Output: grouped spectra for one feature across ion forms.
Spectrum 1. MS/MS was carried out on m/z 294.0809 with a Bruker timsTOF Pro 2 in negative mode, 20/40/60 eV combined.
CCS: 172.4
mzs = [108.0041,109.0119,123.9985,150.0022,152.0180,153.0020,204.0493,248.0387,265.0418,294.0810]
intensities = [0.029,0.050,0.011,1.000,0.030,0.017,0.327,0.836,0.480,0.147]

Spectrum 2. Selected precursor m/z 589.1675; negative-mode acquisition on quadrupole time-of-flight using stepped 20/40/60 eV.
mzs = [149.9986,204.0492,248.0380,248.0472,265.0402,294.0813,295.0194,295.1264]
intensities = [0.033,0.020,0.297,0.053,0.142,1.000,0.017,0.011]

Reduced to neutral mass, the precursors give 295.0882 from 294.0809 as [M-H]-, 295.0874 from 589.1675 as [2M-H]-.
formula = C14H17NO4S
fragments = from the [M-H]- precursor, 265.0418 C12H11NO4S-, 248.0387 C12H10NO3S-, 204.0493 C11H10NOS-, 150.0022 C7H4NOS-, 109.0119 C6H5S-
smiles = CCS(=O)c1ccccc1C(=O)NC1CC(C(=O)O)C1
name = (1s,3s)-3-[2-(ethanesulfinyl)benzamido]cyclobutane-1-carboxylic acid
